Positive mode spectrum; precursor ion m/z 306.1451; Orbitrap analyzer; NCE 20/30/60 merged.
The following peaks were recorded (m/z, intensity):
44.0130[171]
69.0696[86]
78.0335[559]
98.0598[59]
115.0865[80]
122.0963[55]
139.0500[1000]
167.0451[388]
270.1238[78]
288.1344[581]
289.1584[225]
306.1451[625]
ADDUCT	[M+H]+
FORMULA	C15H19N3O4
SMILES	NC(=O)c1ccc(C(=O)N2CCC(CCC(=O)O)CC2)nc1
